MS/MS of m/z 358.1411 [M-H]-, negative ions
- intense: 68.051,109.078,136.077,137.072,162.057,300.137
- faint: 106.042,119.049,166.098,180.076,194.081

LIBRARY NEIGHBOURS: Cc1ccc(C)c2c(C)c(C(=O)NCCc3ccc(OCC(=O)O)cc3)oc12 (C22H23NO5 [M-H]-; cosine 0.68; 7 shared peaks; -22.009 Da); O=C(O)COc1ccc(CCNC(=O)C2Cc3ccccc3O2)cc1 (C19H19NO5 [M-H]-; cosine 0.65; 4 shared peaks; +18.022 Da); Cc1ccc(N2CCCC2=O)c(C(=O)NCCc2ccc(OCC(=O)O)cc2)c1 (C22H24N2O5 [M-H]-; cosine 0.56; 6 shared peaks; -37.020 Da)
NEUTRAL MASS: 359.1481
CANDIDATE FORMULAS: C18H21N3O5 (+0.7 ppm), C13H21F4N3O4 (+4.3 ppm), C16H20F3N3O3 (+7.5 ppm), C15H25N3O5S (-8.7 ppm); 71 CHNOPSFCl formulas within 10 ppm
FORMULA: C18H21N3O5
SMILES: Cc1nn(C)c(=O)c(C(=O)NCCc2ccc(OCC(=O)O)cc2)c1C
INSTRUMENT: Bruker timsTOF Pro 2
COLLISION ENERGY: 40 eV
CCS: 181.0
